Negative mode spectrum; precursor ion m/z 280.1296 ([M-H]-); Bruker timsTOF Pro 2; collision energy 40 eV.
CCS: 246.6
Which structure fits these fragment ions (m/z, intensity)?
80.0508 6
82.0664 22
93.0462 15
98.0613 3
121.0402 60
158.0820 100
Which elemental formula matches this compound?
C13H19N3O4
Structural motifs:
carboxylic acid; amide; methoxy; pyrrolidine; pyrazole
Assigned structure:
c1cc(CC(=O)N2CCCC2(COC)C(=O)O)n(C)n1
